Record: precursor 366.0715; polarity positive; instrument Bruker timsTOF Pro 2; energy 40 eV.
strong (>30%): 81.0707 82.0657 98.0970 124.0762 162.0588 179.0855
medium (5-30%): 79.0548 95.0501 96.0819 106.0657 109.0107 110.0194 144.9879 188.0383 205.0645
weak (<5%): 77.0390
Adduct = [M+H]+
Formula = C13H20ClN3O3S2
Smiles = NS(=O)(=O)CC1CCN(C(=O)NCCc2ccc(Cl)s2)CC1
Name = N-[2-(5-chlorothiophen-2-yl)ethyl]-4-(sulfamoylmethyl)piperidine-1-carboxamide
